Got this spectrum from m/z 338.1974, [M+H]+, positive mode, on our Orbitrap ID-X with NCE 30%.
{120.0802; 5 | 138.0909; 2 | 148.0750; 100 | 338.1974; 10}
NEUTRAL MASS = 337.1903
CANDIDATE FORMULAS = C19H23N5O (-0.4 ppm), C11H25ClFN9 (-1.3 ppm), C16H24FN5O2 (-3.8 ppm), C16H29F2NO2S (+4.2 ppm); 11 CHNOPSFCl formulas within 5 ppm
FORMULA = C19H23N5O
PRECURSOR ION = C19H24N5O+
FRAGMENTS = 148.0750 C9H10NO+; 120.0802 C8H10N+
SMILES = CN(C)c1cccc(C(=O)N2CC3CN(c4ncccn4)CC3C2)c1
